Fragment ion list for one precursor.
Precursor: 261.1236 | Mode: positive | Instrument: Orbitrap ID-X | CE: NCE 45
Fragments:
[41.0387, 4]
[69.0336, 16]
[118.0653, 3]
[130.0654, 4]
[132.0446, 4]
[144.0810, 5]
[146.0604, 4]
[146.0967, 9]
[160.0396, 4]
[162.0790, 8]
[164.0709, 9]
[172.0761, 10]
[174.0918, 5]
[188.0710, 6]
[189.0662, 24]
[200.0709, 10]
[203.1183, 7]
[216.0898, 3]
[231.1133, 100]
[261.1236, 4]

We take [M+H]+, so the intact neutral weighs 261.1236 - 1.0073 = 260.1163 Da.
At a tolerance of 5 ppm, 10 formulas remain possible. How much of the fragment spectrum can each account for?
C6H18ClFN6O2 -0.2 ppm, 67%
C14H16N2O3 +0.9 ppm, 100%
C8H17N6O2P +4.9 ppm, 56%
m/z 203.1183 is explained by C14H16N2O3 as C12H15N2O+; no subformula of C6H18ClFN6O2 matches it.
With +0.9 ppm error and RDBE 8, C14H16N2O3 fits the fragments better than the alternatives.
The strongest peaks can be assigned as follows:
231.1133 C13H15N2O2+, loss of formaldehyde (CH2O)
203.1183 C12H15N2O+, loss of C2H2O2
200.0709 C12H10NO2+, loss of C2H7NO
189.0662 C10H9N2O2+, loss of C4H8O
188.0710 C11H10NO2+, loss of C3H7NO
172.0761 C11H10NO+, loss of C3H7NO2
162.0790 C9H10N2O+, loss of C5H7O2
146.0967 C10H12N+, loss of C4H5NO3
69.0336 C4H5O+, loss of C10H12N2O2
Portions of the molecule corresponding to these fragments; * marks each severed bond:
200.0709 *Cc1c(*)cccc1NC(=O)C1(C)COC1
189.0662 *C(=O)Nc1cccc2c1CN(C)C2=O
188.0710 *c1cccc(NC(=O)C2(C)COC2)c1*
162.0790 *Nc1cccc2c1CN(C)C2=O
Annotation: CN1Cc2c(NC(=O)C3(C)COC3)cccc2C1=O, C14H16N2O3
